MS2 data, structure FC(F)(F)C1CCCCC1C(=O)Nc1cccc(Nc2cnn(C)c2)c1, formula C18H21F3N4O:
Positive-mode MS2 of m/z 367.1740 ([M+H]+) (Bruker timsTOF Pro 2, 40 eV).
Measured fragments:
**dominant (over 30%)** 131.0669 145.0765 172.0875 173.0886 188.1059 189.1136
**intermediate (5 to 30%)** 107.0611 111.0611 133.0765 146.0745 147.0798 148.0873 151.0735 158.0718 160.0876 161.0944 190.0981 326.1474 352.1512 367.1735
CCS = 189.3
